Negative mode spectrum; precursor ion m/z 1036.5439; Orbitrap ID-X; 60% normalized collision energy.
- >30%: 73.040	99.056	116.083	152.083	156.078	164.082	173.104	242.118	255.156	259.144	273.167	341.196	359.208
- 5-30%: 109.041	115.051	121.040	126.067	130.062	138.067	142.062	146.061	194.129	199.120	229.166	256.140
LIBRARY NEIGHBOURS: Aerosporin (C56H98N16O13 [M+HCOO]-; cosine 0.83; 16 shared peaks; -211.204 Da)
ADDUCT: [M+HCOO]-
FORMULA: C44H73N13O13
SMILES: CC(=O)NC(C(=O)NC(CO)C(=O)NC1CCNC(=O)C(C(C)O)NC(=O)C(CCN)NC(=O)C(CCN)NC(=O)C(CC(C)C)NC(=O)C(Cc2ccccc2)NC(=O)C(CCN)NC1=O)C(C)O
